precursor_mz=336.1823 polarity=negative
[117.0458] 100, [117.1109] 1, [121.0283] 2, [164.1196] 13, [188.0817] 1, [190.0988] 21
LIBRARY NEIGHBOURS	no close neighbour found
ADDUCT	[M-H]-
NEUTRAL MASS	337.1903
FORMULA	C19H23N5O
FRAGMENTS	190.0988 C10H12N3O-; 164.1196 C9H14N3-; 117.0458 C7H5N2-
GROUPS	amide, benzene ring, imidazole, pyrazole
SMILES	CC(C(=O)Nc1cc(C2CCCCC2)[nH]n1)n1cnc2ccccc21
NAME	2-(1H-1,3-benzodiazol-1-yl)-N-(5-cyclohexyl-1H-pyrazol-3-yl)propanamide
INSTRUMENT	Bruker timsTOF Pro 2
COLLISION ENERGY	60 eV
CCS	194.4
